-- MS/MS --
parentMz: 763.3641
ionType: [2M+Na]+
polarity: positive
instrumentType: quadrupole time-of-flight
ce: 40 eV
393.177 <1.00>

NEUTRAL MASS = 370.1866
FORMULA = C17H22N8O2
FRAGMENTS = 393.177 C17H22N8NaO2+
